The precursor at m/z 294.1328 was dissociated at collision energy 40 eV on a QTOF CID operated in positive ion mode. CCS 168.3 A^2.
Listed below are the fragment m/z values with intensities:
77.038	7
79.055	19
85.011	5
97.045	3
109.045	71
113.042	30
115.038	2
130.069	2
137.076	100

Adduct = [M+H-H2O]+
Formula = C16H22FNO2S
Groups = amide; alcohol; thioether; benzene ring; aryl fluoride
Smiles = CC(C)(C(=O)NCC1(O)CCSCC1)c1cccc(F)c1
